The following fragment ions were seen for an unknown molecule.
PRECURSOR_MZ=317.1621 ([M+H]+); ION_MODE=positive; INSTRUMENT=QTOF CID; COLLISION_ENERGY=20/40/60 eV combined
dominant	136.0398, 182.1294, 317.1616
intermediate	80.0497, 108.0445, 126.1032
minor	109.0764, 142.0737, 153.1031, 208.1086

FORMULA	C16H20N4O3
SMILES	CCc1nc(C2CCCN(C(=O)c3ccc(C)[nH]c3=O)C2)no1
